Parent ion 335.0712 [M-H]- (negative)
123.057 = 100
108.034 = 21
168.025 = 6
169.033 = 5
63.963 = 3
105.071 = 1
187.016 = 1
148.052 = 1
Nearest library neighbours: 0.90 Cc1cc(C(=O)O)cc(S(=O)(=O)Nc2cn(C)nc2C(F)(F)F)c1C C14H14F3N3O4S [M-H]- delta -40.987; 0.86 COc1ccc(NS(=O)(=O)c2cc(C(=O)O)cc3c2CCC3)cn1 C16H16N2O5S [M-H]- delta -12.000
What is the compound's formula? C15H16N2O5S
Label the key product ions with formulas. 169.033 C8H9O2S-; 168.025 C8H8O2S-; 123.057 C6H7N2O-; 108.034 C5H4N2O-; 63.963 O2S-
Sum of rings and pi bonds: 9
Present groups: carboxylic acid, sulfonamide, benzene ring, pyridine
Propose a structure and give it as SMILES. Cc1cc(C)c(S(=O)(=O)Nc2ccc(=O)n(C)c2)cc1C(=O)O
Putative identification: 2,4-dimethyl-5-[(1-methyl-6-oxo-1,6-dihydropyridin-3-yl)sulfamoyl]benzoic acid
Instrument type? Bruker timsTOF Pro 2
Energy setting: 40 eV
CCS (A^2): 174.7
